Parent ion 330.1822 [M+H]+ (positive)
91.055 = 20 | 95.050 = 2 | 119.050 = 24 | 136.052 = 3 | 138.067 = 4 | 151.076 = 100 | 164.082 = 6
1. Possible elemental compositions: C11H23N9OS (+0.9 ppm), C10H25ClFN7O2 (+2.1 ppm), C18H23N3O3 (+3.0 ppm), C12H24N7O2P (+6.1 ppm); 34 CHNOPSFCl formulas within 10 ppm
2. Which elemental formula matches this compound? C18H23N3O3
3. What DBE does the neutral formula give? 9
4. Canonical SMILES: COc1cc(C(C)Nc2cc(C(N)=O)ccn2)ccc1OC(C)C
5. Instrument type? Bruker timsTOF Pro 2
6. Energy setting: 40 eV
7. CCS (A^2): 188.0
